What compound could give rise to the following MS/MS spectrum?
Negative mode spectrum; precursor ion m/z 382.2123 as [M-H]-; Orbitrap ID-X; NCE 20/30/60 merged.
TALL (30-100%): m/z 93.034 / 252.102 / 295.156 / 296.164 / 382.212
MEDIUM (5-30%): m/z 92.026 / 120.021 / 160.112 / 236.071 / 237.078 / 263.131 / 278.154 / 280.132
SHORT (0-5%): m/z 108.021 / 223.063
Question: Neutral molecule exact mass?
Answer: 383.2209
Question: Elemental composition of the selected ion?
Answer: C22H28N3O3-
Question: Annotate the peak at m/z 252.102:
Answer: C16H14NO2-
Question: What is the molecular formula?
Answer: C22H29N3O3
Question: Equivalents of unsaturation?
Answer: 10
Question: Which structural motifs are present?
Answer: amide, benzene ring
Question: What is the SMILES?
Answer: CC(Oc1ccc(C(=O)Nc2c(C(C)C)cccc2C(C)C)cc1)C(=O)NN
